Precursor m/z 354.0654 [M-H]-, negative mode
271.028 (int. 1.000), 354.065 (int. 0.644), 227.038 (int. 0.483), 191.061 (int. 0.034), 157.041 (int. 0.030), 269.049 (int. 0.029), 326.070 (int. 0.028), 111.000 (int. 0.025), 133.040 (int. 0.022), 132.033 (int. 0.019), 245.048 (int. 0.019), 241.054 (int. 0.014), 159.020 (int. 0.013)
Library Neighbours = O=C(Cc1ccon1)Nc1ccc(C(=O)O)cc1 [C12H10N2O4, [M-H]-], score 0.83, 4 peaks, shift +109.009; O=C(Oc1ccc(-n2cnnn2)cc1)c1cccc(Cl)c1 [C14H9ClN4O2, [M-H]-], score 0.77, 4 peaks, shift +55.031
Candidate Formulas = C18H14ClN3O3 (+0.9 ppm), C11H22ClF3NO2PS (-6.4 ppm), C13H10N9O2P (+8.9 ppm); 113 CHNOPSFCl formulas within 10 ppm
Formula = C18H14ClN3O3
Smiles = Cc1cc(C(=O)Nc2ccccc2NC(=O)c2ccc(Cl)cc2)on1
Instrument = Bruker timsTOF Pro 2
Collision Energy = stepped 20/40/60 eV
Ccs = 258.8
